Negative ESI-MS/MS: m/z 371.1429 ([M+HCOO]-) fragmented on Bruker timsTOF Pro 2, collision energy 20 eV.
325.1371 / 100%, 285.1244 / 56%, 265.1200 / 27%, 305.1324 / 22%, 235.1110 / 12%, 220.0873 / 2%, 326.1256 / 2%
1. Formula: C13H21F3N2O4
2. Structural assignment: O=C(NCC1(O)CCOCC1)C1COCCN1CC(F)(F)F
